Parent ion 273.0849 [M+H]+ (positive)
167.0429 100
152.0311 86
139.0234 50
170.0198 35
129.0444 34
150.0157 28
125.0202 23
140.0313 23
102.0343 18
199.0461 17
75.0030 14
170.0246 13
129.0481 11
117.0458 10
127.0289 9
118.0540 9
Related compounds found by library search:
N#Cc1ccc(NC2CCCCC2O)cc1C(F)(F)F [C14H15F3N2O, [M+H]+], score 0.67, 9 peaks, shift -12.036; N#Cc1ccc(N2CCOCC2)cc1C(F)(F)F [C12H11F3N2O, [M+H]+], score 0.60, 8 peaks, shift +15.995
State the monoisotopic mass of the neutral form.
272.0773
Empirical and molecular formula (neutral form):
C12H11F3N2O2
Enter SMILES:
c1c(NC(=O)COCC)ccc(C#N)c1C(F)(F)F
What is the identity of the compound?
N-[4-cyano-3-(trifluoromethyl)phenyl]-2-ethoxyacetamide
Instrument:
Bruker timsTOF Pro 2
Collision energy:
60 eV
CCS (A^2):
163.1
